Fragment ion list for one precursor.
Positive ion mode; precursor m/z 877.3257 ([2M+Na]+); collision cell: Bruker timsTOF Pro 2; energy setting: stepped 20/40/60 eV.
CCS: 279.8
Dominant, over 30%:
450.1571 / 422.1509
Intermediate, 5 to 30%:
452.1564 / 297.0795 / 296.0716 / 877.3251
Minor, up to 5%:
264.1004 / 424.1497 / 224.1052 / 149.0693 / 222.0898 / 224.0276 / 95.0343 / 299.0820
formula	C21H25N5O3S
smiles	COc1ccc2cc(CN(C)C(=O)CSc3nnnn3CC3CCCO3)ccc2c1
